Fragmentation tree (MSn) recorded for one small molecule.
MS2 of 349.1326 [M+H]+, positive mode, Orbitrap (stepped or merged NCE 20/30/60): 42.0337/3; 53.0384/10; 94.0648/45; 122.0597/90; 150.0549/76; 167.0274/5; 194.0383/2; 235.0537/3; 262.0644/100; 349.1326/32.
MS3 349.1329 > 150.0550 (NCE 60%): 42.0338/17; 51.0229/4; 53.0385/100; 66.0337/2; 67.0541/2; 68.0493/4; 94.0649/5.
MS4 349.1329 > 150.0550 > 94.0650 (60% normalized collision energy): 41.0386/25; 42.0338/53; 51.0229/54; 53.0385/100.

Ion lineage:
C16H21N4O3S+ -(C8H13N3OS)-> C8H8NO2+ -(C2O2)-> C6H8N+
Candidate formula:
C16H20N4O3S
Deduced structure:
Cc1nc(C2CC2)oc1C(=O)Nc1nc(CN2CCOCC2)cs1
